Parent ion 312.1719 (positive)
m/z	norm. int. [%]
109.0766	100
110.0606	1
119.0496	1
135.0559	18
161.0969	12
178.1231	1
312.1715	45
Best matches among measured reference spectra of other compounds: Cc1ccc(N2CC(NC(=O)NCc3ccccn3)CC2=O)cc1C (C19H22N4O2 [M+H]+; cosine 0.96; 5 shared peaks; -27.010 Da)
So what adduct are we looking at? [M+H]+
Anyone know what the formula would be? C18H21N3O2
Best-matching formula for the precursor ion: C18H22N3O2+
Fragment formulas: 161.0969 C11H13O+; 135.0559 C7H7N2O+; 109.0766 C6H9N2+
Index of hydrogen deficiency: 10
Which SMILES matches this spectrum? c1cc(NC(=O)NCc2ccccc2OC2CCC2)c(C)cn1
Which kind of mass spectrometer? Bruker timsTOF Pro 2
CE: 20 eV
CCS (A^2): 180.8
